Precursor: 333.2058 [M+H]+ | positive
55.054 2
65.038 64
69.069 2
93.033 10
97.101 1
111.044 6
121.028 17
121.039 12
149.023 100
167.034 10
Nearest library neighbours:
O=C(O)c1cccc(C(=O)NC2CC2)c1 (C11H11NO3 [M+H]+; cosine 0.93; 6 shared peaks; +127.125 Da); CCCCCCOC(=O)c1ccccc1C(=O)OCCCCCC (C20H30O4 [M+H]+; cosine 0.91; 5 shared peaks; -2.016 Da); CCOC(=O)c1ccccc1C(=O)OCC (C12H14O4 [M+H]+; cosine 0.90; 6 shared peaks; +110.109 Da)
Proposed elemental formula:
C20H28O4
Precursor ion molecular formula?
C20H29O4+
Determine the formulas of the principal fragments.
167.034 C8H7O4+; 149.023 C8H5O3+; 121.028 C7H5O2+; 93.033 C6H5O+; 65.038 C5H5+
Give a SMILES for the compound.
CCCCC1CCC(C(C)OC(=O)c2ccccc2C(=O)O)CC1
MS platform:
Orbitrap ID-X, MSn scans merged into one pseudo-MS2
Energy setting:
merged NCE 20/30/40/60
